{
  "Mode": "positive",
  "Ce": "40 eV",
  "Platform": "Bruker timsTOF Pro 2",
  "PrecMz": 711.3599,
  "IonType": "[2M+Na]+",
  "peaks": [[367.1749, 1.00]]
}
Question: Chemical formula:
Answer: C18H24N4O3
Question: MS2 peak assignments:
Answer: 367.1749 C18H24N4NaO3+
Question: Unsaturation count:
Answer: 9
